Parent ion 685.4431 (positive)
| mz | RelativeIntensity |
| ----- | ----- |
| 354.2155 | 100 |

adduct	[2M+Na]+
formula	C19H29N3O2
precursor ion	C38H58N6NaO4+
instrument	Bruker timsTOF Pro 2
collision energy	20/40/60 eV combined
ccs	267.0
